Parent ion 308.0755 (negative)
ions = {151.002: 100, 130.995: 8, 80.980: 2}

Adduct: [M-H]-. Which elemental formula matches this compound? C15H16FNO3S. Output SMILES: O=C(NC1(CO)CCOCC1)c1cc2cc(F)ccc2s1. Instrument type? Bruker timsTOF Pro 2. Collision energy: 60 eV. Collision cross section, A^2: 170.0.
